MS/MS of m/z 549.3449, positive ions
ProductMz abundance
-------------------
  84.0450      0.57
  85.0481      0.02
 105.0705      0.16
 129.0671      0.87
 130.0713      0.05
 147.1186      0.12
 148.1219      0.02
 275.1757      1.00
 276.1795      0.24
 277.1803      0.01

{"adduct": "[2M+H]+", "neutral_mass": "274.1681", "formula": "C16H22N2O2", "fragments": "275.1757 C16H23N2O2+, 147.1186 C11H15+, 129.0671 C5H9N2O2+, 105.0705 C8H9+, 84.0450 C4H6NO+", "groups": "amide; lactam; benzene ring", "smiles": "Cc1ccccc1CC(C)(C)NC(=O)C1CCC(=O)N1", "name": "N-[2-methyl-1-(2-methylphenyl)propan-2-yl]-5-oxopyrrolidine-2-carboxamide", "instrument": "Bruker timsTOF Pro 2", "collision_energy": "20/40/60 eV combined", "ccs": "228.2"}
